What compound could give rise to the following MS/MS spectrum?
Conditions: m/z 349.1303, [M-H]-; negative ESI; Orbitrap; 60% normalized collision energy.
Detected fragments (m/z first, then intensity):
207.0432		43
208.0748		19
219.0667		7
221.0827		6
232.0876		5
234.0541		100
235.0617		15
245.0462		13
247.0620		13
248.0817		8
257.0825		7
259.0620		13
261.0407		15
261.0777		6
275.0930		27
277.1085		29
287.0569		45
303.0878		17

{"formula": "C19H18N4O3", "name": "JAK3-IN-6", "smiles": "C=C(C)C(=O)Nc1cccc(-c2ncnc3[nH]cc(C(=O)OCC)c23)c1"}
